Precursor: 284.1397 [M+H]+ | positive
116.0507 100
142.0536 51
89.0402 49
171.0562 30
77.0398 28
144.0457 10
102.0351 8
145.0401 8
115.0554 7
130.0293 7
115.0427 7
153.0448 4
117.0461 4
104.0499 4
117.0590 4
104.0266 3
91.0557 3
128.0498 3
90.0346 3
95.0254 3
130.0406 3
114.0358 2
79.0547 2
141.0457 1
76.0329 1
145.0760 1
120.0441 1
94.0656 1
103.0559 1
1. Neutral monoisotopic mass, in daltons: 283.1321
2. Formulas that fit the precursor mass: C16H17N3O2 (+1.2 ppm), C13H18FN3O3 (-2.8 ppm), C11H18ClN7 (+4.2 ppm); 22 CHNOPSFCl formulas within 10 ppm
3. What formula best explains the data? C16H17N3O2
4. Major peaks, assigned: 171.0562 C10H7N2O+, 142.0536 C9H6N2+, 77.0398 C6H5+
5. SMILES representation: O=C(c1ccnn1-c1ccccc1)N1CC(O)C2(CC2)C1
6. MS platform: Bruker timsTOF Pro 2
7. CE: 60 eV
8. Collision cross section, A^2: 165.1
